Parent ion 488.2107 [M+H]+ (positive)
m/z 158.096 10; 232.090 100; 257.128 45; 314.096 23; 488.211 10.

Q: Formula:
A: C27H29N5O2S
Q: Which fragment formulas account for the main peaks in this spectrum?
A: 314.096 C16H16N3O2S+; 257.128 C15H17N2O2+; 232.090 C12H14N3S+; 158.096 C11H12N+
Q: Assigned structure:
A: Cc1ccc2[nH]cc(CCNC(=O)CCC(=O)N3CCSc4c3c(C)nn4-c3ccccc3)c2c1
Q: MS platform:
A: Orbitrap ID-X
Q: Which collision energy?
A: NCE 15%
